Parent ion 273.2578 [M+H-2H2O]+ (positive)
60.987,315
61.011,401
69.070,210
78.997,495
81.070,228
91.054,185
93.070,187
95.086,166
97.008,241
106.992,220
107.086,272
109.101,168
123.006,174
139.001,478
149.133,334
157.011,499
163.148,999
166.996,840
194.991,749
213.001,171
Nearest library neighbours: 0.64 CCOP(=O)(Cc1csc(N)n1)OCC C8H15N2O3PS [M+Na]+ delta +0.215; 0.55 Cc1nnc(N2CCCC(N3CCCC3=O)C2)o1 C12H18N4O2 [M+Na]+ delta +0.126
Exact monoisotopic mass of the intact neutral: 308.2715
Elemental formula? C20H36O2
Determine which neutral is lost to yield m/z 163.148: C8H14
Compound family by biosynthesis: Terpenoids; Diterpenoids
Name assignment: Sclareol
Connectivity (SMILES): C=CC(C)(O)CCC1C(C)(O)CCC2C(C)(C)CCCC21C
What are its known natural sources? Salvia sclarea, Cistus creticus and others
Instrument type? Orbitrap ID-X, MSn scans merged into one pseudo-MS2
CE: NCE 20/30/40/60 merged
